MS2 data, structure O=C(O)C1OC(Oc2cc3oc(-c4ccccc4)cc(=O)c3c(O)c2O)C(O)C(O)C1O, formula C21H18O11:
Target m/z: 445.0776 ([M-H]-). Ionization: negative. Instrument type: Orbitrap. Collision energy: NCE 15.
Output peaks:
dominant [over 30%] at m/z 113.024 [C5H5O3-] 269.045 [C15H9O5-].
intermediate [5 to 30%] at m/z 175.025 [C6H7O6-] 445.076 [C21H17O11-].
minor [up to 5%] at m/z 85.029 [C4H5O2-] 103.004 [C3H3O4-].
